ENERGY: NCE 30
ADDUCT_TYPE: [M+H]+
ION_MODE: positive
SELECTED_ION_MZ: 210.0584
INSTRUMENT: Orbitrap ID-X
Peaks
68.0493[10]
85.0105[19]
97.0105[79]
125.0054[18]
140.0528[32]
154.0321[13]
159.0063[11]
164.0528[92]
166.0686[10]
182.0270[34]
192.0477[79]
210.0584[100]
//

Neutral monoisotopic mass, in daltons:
209.0510
Molecular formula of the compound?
C10H11NO2S
Substructures:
carboxylic acid; thiazole
Identified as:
dicyclopropyl-1,3-thiazole-5-carboxylic acid
Structure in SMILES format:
O=C(O)c1sc(C2CC2)nc1C1CC1
